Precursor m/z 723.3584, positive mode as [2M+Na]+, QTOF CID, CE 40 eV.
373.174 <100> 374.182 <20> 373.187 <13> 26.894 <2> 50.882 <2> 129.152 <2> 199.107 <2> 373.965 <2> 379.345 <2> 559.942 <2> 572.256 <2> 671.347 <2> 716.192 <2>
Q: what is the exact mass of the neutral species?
350.1855
What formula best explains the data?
C19H22N6O
Main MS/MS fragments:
373.174 C19H22N6NaO+
Annotation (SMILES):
c1ccccc1-n1ccnc1CNC1CCC(=O)NC1c1ccnn1C
Compound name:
(5R,6R)-6-(1-methyl-1H-pyrazol-5-yl)-5-{[(1-phenyl-1H-imidazol-2-yl)methyl]amino}piperidin-2-one
